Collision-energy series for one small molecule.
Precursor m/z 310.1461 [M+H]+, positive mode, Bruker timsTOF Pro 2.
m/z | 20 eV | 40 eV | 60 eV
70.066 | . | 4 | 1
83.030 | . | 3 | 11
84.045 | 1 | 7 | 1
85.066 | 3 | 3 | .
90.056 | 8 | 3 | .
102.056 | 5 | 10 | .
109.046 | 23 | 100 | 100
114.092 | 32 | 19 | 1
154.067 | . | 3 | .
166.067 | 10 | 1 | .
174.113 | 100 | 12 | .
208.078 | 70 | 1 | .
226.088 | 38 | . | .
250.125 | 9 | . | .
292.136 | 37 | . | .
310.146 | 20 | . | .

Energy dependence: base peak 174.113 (C8H16NO3+) at low CE -> 109.046 (C7H6F+) at high CE.
Fragment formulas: 292.136 C16H19FNO3+, 226.088 C11H13FNO3+, 208.078 C11H11FNO2+, 174.113 C8H16NO3+, 166.067 C9H9FNO+, 114.092 C6H12NO+, 109.046 C7H6F+. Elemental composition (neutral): C16H20FNO4. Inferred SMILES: c1(F)ccccc1CC(=O)N(CCC(=O)O)C1CCOCC1.
